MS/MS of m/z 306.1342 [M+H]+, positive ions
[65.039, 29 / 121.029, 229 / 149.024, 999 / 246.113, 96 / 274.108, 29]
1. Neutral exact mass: 305.1263
2. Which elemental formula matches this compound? C16H19NO5
3. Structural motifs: ester; amide; methoxy; benzene ring
4. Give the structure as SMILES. COC(=O)C1(NC(=O)c2ccc3c(c2)OCO3)CCCCC1
5. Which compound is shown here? methyl 1-(1,3-dioxaindane-5-amido)cyclohexane-1-carboxylate
6. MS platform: Bruker timsTOF Pro 2
7. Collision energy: 20/40/60 eV combined
8. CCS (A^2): 168.0
